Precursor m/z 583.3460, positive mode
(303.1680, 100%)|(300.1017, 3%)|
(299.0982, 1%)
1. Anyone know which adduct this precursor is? [2M+Na]+
2. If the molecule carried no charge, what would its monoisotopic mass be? 280.1787
3. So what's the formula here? C15H24N2O3
4. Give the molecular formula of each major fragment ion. 303.1680 C15H24N2NaO3+
5. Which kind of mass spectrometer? Bruker timsTOF Pro 2
6. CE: 20 eV
7. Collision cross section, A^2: 245.1
